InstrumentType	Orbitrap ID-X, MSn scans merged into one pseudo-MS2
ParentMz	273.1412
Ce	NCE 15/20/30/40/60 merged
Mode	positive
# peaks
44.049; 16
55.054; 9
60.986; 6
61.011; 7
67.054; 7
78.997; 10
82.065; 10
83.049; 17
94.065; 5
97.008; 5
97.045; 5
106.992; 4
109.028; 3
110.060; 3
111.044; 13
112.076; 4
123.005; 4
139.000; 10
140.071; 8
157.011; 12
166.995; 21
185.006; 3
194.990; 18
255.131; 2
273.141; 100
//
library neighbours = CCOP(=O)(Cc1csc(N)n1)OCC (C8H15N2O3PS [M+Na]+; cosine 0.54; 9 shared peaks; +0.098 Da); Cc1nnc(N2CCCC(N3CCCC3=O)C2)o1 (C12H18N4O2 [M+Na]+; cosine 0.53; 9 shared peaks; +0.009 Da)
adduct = [M+H]+
neutral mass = 272.1336
formula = C13H18F2N2O2
fragments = 111.044 C6H7O2+; 83.049 C5H7O+; 82.065 C5H8N+; 55.054 C4H7+; 44.049 C2H6N+
rdbe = 5
smiles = N1CC2COCC2(C(=O)NC2CC3(C2)CC3(F)F)C1
